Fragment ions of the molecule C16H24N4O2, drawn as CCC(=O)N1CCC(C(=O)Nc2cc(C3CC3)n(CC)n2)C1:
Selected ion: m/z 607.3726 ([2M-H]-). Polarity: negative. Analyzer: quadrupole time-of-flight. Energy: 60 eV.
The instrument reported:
247.1565	100
303.1830	56
150.1033	7
122.0721	5
140.0714	3
219.1254	2
CCS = 253.5
